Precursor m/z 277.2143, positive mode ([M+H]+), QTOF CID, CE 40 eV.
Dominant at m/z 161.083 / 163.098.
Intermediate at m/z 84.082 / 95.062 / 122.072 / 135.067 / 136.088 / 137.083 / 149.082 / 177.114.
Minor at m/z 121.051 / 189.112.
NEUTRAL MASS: 276.2062
FORMULA: C14H24N6
FRAGMENTS: 177.114 C9H13N4+, 163.098 C8H11N4+, 161.083 C8H9N4+, 136.088 C7H10N3+, 122.072 C6H8N3+
GROUPS: tertiary amine, piperazine
SMILES: CN1CCN(c2nccnc2N2CCN(C)CC2)CC1
